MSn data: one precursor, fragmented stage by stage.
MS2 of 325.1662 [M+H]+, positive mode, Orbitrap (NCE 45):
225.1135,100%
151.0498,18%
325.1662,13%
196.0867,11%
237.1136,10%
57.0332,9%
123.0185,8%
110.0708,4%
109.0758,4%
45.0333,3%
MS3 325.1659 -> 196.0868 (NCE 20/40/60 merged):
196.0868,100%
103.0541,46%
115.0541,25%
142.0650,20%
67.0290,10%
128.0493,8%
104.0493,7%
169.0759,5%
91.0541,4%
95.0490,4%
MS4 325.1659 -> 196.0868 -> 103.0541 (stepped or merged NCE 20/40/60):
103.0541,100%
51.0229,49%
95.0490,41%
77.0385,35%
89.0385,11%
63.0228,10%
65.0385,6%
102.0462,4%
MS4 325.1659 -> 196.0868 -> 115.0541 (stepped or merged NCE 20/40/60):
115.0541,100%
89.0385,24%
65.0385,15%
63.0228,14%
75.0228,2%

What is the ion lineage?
C18H21N4O2+ -(C6H11NO2)-> C12H10N3+
What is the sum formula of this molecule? C18H20N4O2. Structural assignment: CN(CC1COCCO1)c1cc(-c2ccccc2)nc2ccnn12.
